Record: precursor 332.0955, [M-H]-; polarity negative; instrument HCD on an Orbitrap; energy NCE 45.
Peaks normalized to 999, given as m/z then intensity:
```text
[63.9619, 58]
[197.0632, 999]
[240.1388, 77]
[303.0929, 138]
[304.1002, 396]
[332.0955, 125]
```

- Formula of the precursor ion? C17H18NO4S-
- Top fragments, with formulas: 304.1002 C16H18NO3S-; 303.0929 C16H17NO3S-; 197.0632 C10H13O2S-; 63.9619 O2S-
- Parent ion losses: CO (carbon monoxide) to 304.1002
- Molecular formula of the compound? C17H19NO4S
- What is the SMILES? CC(C)(C)c1ccc(S(=O)(=O)Nc2ccc3c(c2)OCO3)cc1
